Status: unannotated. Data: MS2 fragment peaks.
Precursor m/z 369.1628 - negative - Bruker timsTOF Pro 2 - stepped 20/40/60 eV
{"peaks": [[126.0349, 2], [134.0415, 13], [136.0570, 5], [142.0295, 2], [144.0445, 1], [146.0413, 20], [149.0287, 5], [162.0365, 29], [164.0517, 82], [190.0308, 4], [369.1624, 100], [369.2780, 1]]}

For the [M-H]- case the neutral comes to 369.1628 + 1.0073 = 370.1701 Da.
Mass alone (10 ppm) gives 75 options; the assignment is C21H23FN2O3, error +2.2 ppm, RDBE 11.
Fragments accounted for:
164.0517 C9H7FNO-, loss of C12H15NO2
162.0365 C9H5FNO-, loss of C12H17NO2
146.0413 C9H5FN-, loss of C12H17NO3
136.0570 C8H7FN-, loss of C13H15NO3
134.0415 C8H5FN-, loss of C13H17NO3
Identified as 7-fluoro-2-oxo-N-({3-[(propan-2-yloxy)methyl]phenyl}methyl)-1,2,3,4-tetrahydroquinoline-4-carboxamide (C21H23FN2O3); SMILES: c1ccc(CNC(=O)C2CC(=O)Nc3cc(F)ccc32)cc1COC(C)C
